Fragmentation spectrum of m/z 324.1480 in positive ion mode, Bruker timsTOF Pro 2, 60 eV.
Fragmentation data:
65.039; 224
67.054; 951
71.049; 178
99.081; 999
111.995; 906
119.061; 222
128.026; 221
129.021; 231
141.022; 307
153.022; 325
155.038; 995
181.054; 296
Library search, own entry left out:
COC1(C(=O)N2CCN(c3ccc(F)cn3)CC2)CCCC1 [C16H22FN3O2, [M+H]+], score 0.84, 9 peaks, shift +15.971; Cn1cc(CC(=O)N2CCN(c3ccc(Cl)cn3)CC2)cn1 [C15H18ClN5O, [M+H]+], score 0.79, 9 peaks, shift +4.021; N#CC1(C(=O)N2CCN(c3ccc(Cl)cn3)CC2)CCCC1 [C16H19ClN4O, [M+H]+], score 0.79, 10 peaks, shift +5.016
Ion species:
[M+H]+
Formula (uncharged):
C16H22ClN3O2
What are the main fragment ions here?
181.054 C9H10ClN2+; 155.038 C7H8ClN2+; 153.022 C7H6ClN2+; 141.022 C6H6ClN2+; 129.021 C5H6ClN2+; 111.995 C5H3ClN+; 99.081 C6H11O+; 67.054 C5H7+
What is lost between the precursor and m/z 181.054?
C7H13NO2
Deduced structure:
COCC1(C(=O)N2CCN(c3ncccc3Cl)CC2)CCC1
